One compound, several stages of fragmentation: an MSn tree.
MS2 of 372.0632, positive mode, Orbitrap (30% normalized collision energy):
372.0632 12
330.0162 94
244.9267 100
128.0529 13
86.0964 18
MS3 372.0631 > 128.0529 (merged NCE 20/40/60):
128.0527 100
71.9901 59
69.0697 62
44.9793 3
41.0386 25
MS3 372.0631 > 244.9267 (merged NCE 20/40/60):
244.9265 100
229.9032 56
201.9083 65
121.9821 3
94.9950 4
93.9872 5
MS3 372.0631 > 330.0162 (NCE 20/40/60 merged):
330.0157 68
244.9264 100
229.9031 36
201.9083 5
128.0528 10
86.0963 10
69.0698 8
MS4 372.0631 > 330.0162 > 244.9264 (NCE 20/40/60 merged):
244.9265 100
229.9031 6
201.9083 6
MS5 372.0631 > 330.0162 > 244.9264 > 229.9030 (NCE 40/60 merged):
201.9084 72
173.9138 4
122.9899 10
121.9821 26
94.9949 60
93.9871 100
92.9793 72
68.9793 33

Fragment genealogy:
C16H23BrNO2S+ -(C10H13BrO2)-> C6H10NS+
C16H23BrNO2S+ -(C8H17N)-> C8H6BrO2S+
C16H23BrNO2S+ -(C3H6)-> C13H17BrNO2S+ -(C5H11N)-> C8H6BrO2S+ -(CH3)-> C7H3BrO2S+
ADDUCT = [M+H]+
FORMULA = C16H22BrNO2S
SMILES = COc1cc(C(=S)N2CCCCC2)cc(Br)c1OC(C)C
